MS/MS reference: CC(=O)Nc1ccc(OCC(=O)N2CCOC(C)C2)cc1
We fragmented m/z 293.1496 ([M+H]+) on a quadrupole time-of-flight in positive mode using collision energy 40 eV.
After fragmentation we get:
Tall, above 30% of base peak: [94.065 [C6H8N+], 109.052 [C6H7NO+], 122.060 [C7H8NO+]]
Medium, 5-30%: [70.065 [C4H8N+], 84.081 [C5H10N+], 86.060 [C4H8NO+], 99.068 [C5H9NO+], 100.076 [C5H10NO+], 102.092 [C5H12NO+], 108.044 [C6H6NO+], 114.092 [C6H12NO+], 128.071 [C6H10NO2+]]
